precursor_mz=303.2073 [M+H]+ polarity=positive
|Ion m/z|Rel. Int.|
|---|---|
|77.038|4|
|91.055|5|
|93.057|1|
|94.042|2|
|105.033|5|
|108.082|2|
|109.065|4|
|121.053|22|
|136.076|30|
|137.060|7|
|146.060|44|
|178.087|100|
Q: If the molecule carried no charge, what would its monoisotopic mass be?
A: 302.1994
Q: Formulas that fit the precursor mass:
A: C15H27FN2O3 (-1.8 ppm), C18H26N2O2 (+2.0 ppm), C17H31ClO2 (-4.1 ppm), C13H26F4N2O (+6.3 ppm); 10 CHNOPSFCl formulas within 10 ppm
Q: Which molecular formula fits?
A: C18H26N2O2
Q: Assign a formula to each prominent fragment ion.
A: 178.087 C10H12NO2+, 146.060 C9H8NO+, 136.076 C8H10NO+, 121.053 C7H7NO+, 105.033 C7H5O+
Q: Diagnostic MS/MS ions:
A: 91.055 = benzyl/tropylium; 77.038 = phenyl
Q: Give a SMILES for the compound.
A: COc1ccc(CNC2CCC23CCCC3)cc1NC(C)=O
Q: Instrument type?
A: Bruker timsTOF Pro 2
Q: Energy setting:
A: 40 eV
Q: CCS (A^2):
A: 178.8
